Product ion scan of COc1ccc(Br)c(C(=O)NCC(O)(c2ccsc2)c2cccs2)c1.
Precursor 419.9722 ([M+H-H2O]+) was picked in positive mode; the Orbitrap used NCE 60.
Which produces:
- low, 0-5%: 95.049,156.964 [C6H6Br+]
- mid, 5-30%: 78.046 [C6H6+],169.936,172.960 [C6H6BrO+],202.970
- high, 30-100%: 124.052,212.955 [C8H6BrO2+]
